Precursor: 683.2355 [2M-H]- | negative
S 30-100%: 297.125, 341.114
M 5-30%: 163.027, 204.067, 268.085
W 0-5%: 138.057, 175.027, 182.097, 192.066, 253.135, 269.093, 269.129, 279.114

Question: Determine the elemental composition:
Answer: C18H18N2O5
Question: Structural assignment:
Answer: CCN(C(=O)c1ccc(C(=O)O)o1)C1CCN(c2ccccc2)C1=O
Question: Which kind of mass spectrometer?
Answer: Bruker timsTOF Pro 2
Question: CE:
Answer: stepped 20/40/60 eV
Question: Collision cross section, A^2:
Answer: 245.8
